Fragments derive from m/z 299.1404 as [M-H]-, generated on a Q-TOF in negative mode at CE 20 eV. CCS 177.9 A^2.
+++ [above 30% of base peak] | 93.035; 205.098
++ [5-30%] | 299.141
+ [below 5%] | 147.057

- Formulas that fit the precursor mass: C17H20N2O3 (+0.9 ppm), C14H27ClF2S (-4.4 ppm), C13H26ClFO4 (-9.0 ppm), C15H19F3N2O (+9.1 ppm), C12H26F2N2S2 (-9.6 ppm); 33 CHNOPSFCl formulas within 10 ppm
- What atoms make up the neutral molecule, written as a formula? C17H20N2O3
- Which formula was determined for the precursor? C17H19N2O3-
- Elucidated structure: CCC(CNC(=O)c1c[nH]c(C)cc1=O)Oc1ccccc1
